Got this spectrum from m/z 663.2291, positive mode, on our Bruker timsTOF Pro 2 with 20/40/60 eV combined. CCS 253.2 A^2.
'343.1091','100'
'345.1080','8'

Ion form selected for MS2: [2M+Na]+. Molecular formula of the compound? C16H20N2O3S.
